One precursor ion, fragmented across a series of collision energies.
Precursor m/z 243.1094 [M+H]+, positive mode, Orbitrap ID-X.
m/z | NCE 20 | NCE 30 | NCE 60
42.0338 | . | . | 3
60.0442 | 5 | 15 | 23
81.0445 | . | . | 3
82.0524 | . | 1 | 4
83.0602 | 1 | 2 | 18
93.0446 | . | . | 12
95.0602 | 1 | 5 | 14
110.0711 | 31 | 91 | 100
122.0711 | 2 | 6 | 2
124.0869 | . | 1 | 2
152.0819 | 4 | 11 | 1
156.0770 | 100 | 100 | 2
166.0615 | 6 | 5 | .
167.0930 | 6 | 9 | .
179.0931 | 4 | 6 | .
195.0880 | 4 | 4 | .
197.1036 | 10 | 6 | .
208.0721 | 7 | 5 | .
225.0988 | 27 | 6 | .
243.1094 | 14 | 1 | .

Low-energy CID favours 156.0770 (C6H10N3O2+), whereas high-energy CID favours 110.0711 (C5H8N3+).
{"formula": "C9H14N4O4", "smiles": "NC(CO)C(=O)NC(Cc1cnc[nH]1)C(=O)O", "name": "Ser-His"}
